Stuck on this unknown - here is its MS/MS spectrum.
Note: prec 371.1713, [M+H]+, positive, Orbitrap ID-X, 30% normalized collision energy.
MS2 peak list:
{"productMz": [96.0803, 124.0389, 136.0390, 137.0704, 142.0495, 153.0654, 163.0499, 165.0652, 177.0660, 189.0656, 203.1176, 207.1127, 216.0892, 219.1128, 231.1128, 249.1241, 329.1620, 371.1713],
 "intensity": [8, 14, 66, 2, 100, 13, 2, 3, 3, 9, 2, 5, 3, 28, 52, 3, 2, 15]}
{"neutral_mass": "370.1641", "precursor_ion": "C19H23N4O4+", "fragments": "231.1128 C13H15N2O2+, 219.1128 C12H15N2O2+, 136.0390 C7H6NO2+", "formula": "C19H22N4O4", "rdbe": "11", "groups": "amide; pyridine; pyrrolidine", "smiles": "Cc1nc(C(=O)N2CC3(CCN(C(=O)c4ccn(C)c(=O)c4)C3)C2)c(C)o1"}
